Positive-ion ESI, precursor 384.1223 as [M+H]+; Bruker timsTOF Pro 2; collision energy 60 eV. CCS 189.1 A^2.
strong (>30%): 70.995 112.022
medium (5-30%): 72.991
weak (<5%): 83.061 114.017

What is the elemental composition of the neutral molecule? C15H16F3N7S. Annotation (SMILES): Cc1nc(CN2CCN(c3ccc4nnc(C(F)(F)F)n4n3)CC2)cs1.
